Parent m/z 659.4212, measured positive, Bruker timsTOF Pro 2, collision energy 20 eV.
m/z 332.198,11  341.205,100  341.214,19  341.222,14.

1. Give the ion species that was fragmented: [2M+Na]+
2. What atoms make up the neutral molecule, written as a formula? C16H26N6O
